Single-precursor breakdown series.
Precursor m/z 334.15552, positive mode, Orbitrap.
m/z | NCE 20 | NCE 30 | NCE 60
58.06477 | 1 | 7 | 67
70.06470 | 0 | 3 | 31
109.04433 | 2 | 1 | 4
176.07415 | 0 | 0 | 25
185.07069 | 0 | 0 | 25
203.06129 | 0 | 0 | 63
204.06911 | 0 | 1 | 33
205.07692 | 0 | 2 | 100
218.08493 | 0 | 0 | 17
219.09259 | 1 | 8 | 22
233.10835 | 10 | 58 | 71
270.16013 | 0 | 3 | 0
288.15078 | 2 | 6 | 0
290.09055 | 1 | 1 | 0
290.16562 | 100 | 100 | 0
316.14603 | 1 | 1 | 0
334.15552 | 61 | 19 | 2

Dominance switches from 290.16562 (C16H21FN3O+) to 205.07692 (C11H10FN2O+) across the collision energy range.
ADDUCT	[M+H]+
FRAGMENTS	290.16562 C16H21FN3O+, 233.10835 C13H14FN2O+, 219.09259 C12H12FN2O+, 218.08493 C12H11FN2O+, 205.07692 C11H10FN2O+, 204.06911 C11H9FN2O+, 203.06129 C11H8FN2O+, 185.07069 C11H9N2O+
FORMULA	C17H20FN3O3
CLASS	Quinolines and derivatives / Quinoline carboxylic acids
NAME	Pefloxacin
SMILES	CCn1cc(C(=O)O)c(=O)c2cc(F)c(N3CCN(C)CC3)cc21
